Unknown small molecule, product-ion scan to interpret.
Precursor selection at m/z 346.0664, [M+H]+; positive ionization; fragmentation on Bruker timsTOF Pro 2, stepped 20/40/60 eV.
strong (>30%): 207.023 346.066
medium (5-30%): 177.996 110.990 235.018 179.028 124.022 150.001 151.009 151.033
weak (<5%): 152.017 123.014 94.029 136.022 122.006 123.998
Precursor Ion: C16H13FN3O3S+
Formula: C16H12FN3O3S
Smiles: O=C(CNC(=O)c1cnc(-c2ccco2)s1)Nc1ccc(F)cc1
